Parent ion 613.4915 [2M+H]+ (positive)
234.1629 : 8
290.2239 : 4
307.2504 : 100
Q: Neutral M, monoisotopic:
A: 306.2420
Q: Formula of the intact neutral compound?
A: C17H30N4O
Q: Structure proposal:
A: Cc1n[nH]c(C)c1C(C)C(=O)NC1CC(C)(C)NC(C)(C)C1
Q: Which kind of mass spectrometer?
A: Bruker timsTOF Pro 2
Q: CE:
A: 40 eV
Q: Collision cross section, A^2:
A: 256.0
